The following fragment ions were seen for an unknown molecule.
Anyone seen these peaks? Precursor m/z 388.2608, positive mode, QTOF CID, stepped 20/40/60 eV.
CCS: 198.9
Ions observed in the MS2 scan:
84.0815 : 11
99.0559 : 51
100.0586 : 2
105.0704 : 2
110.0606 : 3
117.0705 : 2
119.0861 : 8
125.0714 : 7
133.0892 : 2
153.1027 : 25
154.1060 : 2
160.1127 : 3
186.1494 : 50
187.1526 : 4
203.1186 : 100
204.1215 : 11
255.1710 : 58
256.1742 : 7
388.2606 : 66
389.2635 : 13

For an [M+H]+ ion, the uncharged species has mass 388.2608 - 1.0073 = 387.2535 Da.
30 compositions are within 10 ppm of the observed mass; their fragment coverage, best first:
C22H33N3O3 +3.4 ppm, 86%
C19H37N3O3S -5.3 ppm, 60%
C19H34FN3O4 +0.5 ppm, 57%
Result: C22H33N3O3 explains the most MS/MS signal at +3.4 ppm, RDBE 8.
With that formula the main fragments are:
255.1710 C13H23N2O3+, loss of C9H11N
203.1186 C12H15N2O+, loss of C10H19NO2
186.1494 C10H20NO2+, loss of C12H14N2O
153.1027 C8H13N2O+, loss of C14H21NO2
99.0559 C4H7N2O+, loss of C18H27NO2
Our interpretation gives 4-[(oxolan-2-yl)methoxy]-N-[2-(1,2,3,4-tetrahydroisoquinolin-2-yl)ethyl]piperidine-1-carboxamide (C22H33N3O3): O=C(NCCN1CCc2ccccc2C1)N1CCC(OCC2CCCO2)CC1
